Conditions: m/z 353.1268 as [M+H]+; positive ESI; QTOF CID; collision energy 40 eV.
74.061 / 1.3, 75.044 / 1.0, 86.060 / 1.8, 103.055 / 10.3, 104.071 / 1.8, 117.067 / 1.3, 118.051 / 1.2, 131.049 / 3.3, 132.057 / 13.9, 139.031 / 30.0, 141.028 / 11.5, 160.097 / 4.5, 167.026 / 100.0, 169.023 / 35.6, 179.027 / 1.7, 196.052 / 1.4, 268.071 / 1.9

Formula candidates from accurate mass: C12H18F2N4O6 (+0.2 ppm), C17H21ClN2O4 (+1.5 ppm), C15H25FO4S2 (+4.8 ppm), C14H22ClF5O2 (-9.4 ppm), C13H17FN8OS (-9.9 ppm); 90 CHNOPSFCl formulas within 10 ppm
Molecular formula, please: C17H21ClN2O4
Assign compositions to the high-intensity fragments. 167.026 C9H8ClO+, 139.031 C8H8Cl+, 131.049 C9H7O+, 103.055 C8H7+
Sum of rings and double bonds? 8
Structure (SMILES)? CC(C)NC(=O)OC1CN(C(=O)C2CCOc3ccc(Cl)cc32)C1
